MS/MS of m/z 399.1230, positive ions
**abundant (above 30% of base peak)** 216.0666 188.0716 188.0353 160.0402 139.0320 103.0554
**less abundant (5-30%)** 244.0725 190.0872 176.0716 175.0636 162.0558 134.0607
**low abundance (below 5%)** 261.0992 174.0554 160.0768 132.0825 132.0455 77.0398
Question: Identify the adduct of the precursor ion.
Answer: [M+H]+
Question: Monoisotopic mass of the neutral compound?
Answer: 398.1146
Question: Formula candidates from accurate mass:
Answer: C25H18O5 (+0.8 ppm), C20H19ClN4O3 (+2.9 ppm), C14H17F2N8O2P (-5.8 ppm), C10H22F4N6O2S2 (-6.2 ppm); 184 CHNOPSFCl formulas within 10 ppm
Question: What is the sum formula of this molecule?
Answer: C20H19ClN4O3
Question: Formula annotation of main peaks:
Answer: 244.0725 C12H10N3O3+; 139.0320 C8H8Cl+; 134.0607 C8H8NO+; 103.0554 C8H7+; 77.0398 C6H5+
Question: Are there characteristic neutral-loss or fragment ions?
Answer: 77.0398 = phenyl
Question: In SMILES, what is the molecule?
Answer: Cc1c(C(=O)NC(C)c2ccccc2Cl)nnn1-c1ccc2c(c1)OCCO2
Question: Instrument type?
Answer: Bruker timsTOF Pro 2
Question: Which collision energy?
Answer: 40 eV
Question: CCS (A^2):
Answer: 199.3
